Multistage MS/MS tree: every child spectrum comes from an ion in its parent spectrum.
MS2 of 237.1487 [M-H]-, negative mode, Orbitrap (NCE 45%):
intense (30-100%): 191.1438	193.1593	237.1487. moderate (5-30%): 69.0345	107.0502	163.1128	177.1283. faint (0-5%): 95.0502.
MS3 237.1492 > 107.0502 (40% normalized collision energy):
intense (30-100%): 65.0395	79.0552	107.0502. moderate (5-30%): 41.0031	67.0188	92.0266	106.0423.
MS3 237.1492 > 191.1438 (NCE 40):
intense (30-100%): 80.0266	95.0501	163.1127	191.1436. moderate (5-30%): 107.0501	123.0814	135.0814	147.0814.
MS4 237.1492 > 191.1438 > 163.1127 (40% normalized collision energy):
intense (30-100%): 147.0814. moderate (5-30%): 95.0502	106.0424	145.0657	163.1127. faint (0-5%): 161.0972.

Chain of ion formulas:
C14H21O3- -(C7H14O2)-> C7H7O-
C14H21O3- -(CH2O2)-> C13H19O- -(C2H4)-> C11H15O-
So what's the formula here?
C14H22O3
Structural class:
Organic acids and derivatives > Hydroxy acids and derivatives > Beta hydroxy acids and derivatives
Which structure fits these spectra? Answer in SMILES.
CC1(C)CCCC2(C)C=C(C(=O)O)C(O)CC12
